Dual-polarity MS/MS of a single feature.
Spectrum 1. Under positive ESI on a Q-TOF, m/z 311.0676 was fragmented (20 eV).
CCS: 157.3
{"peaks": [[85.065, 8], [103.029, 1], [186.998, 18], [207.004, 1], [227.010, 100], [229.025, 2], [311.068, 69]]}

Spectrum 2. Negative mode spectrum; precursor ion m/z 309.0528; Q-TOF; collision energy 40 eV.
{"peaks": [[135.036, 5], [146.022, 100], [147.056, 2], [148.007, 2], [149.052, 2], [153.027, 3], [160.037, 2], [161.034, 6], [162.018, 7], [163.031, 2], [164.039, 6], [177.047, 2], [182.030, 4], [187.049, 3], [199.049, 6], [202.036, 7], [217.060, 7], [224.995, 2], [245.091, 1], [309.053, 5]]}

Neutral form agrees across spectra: 310.0603 from 311.0676 as [M+H]+; 310.0601 from 309.0528 as [M-H]-.
Question: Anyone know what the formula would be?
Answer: C11H13F3N2O3S
Question: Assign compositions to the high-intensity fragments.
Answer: from the [M-H]- precursor, 164.039 C5H10NO3S-; 146.022 C6H3F3N-
Question: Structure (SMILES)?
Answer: CC1(NS(=O)(=O)c2cccnc2C(F)(F)F)CCOC1
